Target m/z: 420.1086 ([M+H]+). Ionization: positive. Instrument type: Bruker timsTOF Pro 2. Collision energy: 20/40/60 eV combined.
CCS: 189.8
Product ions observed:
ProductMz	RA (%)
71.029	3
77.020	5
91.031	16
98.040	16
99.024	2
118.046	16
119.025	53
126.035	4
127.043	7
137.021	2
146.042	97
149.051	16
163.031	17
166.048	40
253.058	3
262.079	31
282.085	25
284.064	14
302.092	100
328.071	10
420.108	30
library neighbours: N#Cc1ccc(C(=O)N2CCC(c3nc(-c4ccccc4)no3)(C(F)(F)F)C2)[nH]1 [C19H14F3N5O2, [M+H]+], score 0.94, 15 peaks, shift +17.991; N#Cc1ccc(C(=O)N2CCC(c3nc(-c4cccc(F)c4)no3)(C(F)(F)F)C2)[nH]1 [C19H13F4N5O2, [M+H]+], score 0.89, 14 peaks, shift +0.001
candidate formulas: C19H13F4N5O2 (+1.9 ppm), C18H24Cl2FN3OS (+2.9 ppm), C17H23Cl2F4NO2 (-6.9 ppm), C15H24ClF2NO6S (+7.7 ppm); 208 CHNOPSFCl formulas within 10 ppm
formula: C19H13F4N5O2
fragments: 282.085 C13H11F3N3O+, 262.079 C13H10F2N3O+, 166.048 C6H7F3NO+, 146.042 C6H6F2NO+, 118.046 C5H6F2N+
groups: amide, nitrile, benzene ring, pyrrolidine, trifluoromethyl, aryl fluoride
smiles: N#Cc1ccc(C(=O)N2CCC(c3nc(-c4ccc(F)cc4)no3)(C(F)(F)F)C2)[nH]1
